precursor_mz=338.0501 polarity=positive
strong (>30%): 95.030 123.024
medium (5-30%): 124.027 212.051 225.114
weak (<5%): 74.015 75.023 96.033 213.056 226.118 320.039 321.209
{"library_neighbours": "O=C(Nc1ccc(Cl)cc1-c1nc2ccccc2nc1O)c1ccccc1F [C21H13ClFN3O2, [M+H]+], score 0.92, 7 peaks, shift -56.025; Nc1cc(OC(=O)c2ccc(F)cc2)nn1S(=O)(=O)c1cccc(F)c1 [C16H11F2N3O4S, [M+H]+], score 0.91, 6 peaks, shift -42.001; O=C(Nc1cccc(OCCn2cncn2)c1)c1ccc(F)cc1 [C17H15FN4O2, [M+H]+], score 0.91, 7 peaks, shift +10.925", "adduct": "[M+H]+", "neutral_mass": "337.0420", "formula": "C15H12FNO5S", "fragments": "212.051 C13H7FNO+; 123.024 C7H4FO+; 95.030 C6H4F+", "rdbe": "10", "smiles": "CS(=O)(=O)c1cc(NC(=O)c2cccc(F)c2)cc(C(=O)O)c1", "instrument": "Bruker timsTOF Pro 2", "collision_energy": "40 eV", "ccs": "184.8"}
